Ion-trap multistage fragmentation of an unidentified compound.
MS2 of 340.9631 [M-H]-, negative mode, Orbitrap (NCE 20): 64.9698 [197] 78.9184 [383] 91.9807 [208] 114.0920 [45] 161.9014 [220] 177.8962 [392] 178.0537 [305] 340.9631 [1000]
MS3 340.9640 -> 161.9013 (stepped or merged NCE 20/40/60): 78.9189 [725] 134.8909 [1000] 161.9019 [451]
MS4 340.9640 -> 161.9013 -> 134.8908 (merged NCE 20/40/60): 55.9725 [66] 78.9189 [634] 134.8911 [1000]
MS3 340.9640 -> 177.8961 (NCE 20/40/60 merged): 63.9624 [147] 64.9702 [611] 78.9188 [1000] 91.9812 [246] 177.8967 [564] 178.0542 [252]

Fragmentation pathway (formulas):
C9H14BrN2O3S2- -(C6H13NO3S)-> C3HBrNS- -(CHN)-> C2BrS-
Formula	C9H15BrN2O3S2
Smiles	C(NS(=O)(=O)c1sncc1Br)C(O)CC(C)C
